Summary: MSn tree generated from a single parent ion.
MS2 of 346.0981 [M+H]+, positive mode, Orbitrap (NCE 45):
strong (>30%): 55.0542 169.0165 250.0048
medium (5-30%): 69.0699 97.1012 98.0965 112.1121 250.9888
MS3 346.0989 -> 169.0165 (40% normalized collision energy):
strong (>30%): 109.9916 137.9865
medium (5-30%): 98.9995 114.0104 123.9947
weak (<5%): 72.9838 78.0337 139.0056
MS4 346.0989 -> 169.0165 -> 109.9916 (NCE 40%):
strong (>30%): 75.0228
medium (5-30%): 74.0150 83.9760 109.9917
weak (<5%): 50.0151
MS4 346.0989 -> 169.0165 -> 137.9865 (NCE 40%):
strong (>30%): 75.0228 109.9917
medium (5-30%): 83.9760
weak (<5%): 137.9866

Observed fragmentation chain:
C14H21ClN3O3S+ -(C7H15NO2S)-> C7H6ClN2O+ -(CH3N2O)-> C6H3Cl+
C14H21ClN3O3S+ -(C7H15NO2S)-> C7H6ClN2O+ -(H3N2)-> C7H3ClO+
formula	C14H20ClN3O3S
name	clopamide
smiles	CC1CCCC(C)N1NC(=O)c1ccc(Cl)c(S(N)(=O)=O)c1
